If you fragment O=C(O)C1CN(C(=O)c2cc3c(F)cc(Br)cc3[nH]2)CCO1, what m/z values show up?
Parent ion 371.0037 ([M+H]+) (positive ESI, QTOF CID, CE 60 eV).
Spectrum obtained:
# >30%
211.951 [C8H4BrFN+] 184.940
# 5-30%
239.946 [C9H4BrFNO+]
# <5%
86.060 [C4H8NO+]
CCS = 172.8
